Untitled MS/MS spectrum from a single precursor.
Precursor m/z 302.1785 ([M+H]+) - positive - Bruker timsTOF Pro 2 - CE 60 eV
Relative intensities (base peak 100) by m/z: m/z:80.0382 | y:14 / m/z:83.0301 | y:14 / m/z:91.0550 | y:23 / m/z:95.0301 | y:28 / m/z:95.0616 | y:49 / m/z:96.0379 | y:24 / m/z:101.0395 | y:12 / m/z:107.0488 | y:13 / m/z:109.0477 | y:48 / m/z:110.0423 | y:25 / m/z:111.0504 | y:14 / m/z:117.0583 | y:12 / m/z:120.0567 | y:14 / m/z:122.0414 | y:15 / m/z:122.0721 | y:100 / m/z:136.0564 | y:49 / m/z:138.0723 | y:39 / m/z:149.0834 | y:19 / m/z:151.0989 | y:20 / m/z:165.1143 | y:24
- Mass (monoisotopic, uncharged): 301.1703
- Annotate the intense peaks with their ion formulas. 165.1143 C8H13N4+, 151.0989 C7H11N4+, 138.0723 C8H9FN+, 136.0564 C8H7FN+, 122.0721 C6H8N3+, 110.0423 C6H5FN+, 96.0379 C6H5F+, 95.0301 C6H4F+
- What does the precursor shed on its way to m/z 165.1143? C8H8FN
- Chemical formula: C16H20FN5
- Sum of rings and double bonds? 9
- Can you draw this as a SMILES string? C1CN(c2ccc(F)cc2)CCN1c1ccnc(N(C)C)n1
- Which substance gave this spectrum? 4-[4-(4-fluorophenyl)piperazin-1-yl]-N,N-dimethylpyrimidin-2-amine
